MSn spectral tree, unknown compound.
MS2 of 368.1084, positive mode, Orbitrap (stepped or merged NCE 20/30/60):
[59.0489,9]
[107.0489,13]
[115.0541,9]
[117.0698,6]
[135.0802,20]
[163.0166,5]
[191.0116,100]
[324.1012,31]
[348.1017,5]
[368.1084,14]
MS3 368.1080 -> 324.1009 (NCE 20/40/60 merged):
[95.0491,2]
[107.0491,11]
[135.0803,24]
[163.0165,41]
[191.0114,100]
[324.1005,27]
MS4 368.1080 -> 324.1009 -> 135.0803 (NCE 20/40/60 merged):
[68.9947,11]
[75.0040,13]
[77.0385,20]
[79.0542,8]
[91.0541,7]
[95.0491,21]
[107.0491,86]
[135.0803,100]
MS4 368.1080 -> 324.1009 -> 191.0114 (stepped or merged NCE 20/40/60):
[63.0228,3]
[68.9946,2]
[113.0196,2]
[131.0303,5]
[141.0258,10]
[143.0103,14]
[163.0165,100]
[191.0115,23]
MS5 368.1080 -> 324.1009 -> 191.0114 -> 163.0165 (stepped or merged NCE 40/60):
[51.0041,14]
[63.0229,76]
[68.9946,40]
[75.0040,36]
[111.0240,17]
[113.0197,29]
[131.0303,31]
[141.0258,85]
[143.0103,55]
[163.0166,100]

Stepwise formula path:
C17H15BF4NO3+ -(BHO2)-> C17H14F4NO+ -(C8H3F4N)-> C9H11O+
C17H15BF4NO3+ -(BHO2)-> C17H14F4NO+ -(C9H11N)-> C8H3F4O+ -(CO)-> C7H3F4+
Give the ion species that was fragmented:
[M+H]+
Which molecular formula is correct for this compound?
C17H14BF4NO3
State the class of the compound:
Benzene and substituted derivatives / Trifluoromethylbenzenes
Output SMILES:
O=C(Nc1ccc2c(c1)B(O)OC2(C)C)c1ccc(F)cc1C(F)(F)F
What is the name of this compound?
Acoziborole
